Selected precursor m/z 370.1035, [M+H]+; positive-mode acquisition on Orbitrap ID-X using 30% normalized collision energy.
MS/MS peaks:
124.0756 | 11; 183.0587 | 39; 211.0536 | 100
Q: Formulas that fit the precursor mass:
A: C16H17F2N3O3S (+1.0 ppm), C13H22Cl2FN5S (+1.4 ppm), C11H15N9O4S (-1.5 ppm), C20H20NO2PS (+2.7 ppm); 60 CHNOPSFCl formulas within 5 ppm
Q: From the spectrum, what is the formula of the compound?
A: C16H17F2N3O3S
Q: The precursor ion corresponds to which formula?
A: C16H18F2N3O3S+
Q: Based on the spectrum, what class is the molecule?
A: Benzene and substituted derivatives / Anilides
Q: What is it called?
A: MMP-9-IN-1
Q: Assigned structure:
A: CCCc1cc(=O)[nH]c(SCC(=O)Nc2ccc(OC(F)F)cc2)n1
